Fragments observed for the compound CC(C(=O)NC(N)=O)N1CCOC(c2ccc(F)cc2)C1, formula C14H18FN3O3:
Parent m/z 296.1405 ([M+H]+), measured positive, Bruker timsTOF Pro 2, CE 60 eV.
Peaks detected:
70.065 128
77.039 156
101.039 211
103.055 225
109.046 549
115.055 90
121.046 209
123.061 246
126.035 149
127.055 83
130.066 141
133.046 381
135.049 647
137.064 52
146.041 541
146.054 135
147.060 110
148.057 999
150.072 902
162.073 98
